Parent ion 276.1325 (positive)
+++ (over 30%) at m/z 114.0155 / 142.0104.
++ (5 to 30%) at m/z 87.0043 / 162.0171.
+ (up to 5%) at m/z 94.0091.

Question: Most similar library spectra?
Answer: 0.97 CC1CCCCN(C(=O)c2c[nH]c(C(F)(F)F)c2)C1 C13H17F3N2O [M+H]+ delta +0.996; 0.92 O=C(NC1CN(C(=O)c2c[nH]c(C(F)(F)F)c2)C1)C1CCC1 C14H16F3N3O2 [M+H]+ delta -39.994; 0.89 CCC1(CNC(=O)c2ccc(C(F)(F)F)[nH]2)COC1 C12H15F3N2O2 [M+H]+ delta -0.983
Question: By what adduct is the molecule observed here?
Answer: [M+H]+
Question: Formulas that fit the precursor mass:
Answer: C12H16F3N3O (+2.5 ppm), C15H15F2N3 (+6.6 ppm), C9H17N5O5 (+8.2 ppm); 16 CHNOPSFCl formulas within 10 ppm
Question: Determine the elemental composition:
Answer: C12H16F3N3O
Question: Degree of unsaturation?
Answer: 5
Question: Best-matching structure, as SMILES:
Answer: CN(C)C1CCN(C(=O)c2c[nH]c(C(F)(F)F)c2)C1
Question: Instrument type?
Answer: Bruker timsTOF Pro 2
Question: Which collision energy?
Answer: 60 eV
Question: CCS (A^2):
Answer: 160.0
